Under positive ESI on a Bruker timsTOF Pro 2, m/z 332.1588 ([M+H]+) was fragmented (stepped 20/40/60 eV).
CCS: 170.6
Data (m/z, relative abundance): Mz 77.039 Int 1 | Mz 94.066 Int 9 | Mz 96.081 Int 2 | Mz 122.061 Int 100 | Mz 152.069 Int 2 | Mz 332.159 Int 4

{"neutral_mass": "331.1508", "formula": "C15H20F3N3O2", "name": "N-[1-acetyl-6-(trifluoromethyl)piperidin-3-yl]-3,5-dimethyl-1H-pyrrole-2-carboxamide", "smiles": "CC(=O)N1CC(NC(=O)c2[nH]c(C)cc2C)CCC1C(F)(F)F"}
